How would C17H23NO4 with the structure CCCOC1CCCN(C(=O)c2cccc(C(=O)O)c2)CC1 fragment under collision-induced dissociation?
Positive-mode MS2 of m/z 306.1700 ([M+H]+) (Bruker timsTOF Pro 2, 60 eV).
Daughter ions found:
|Mass|RA|Ion|
|-----|-----|-----|
|65.039|30|C5H5+|
|75.023|5|C6H3+|
|93.034|16|C6H5O+|
|103.018|7|C7H3O+|
|121.029|100|C7H5O2+|
|149.025|52|C8H5O3+|
CCS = 171.5
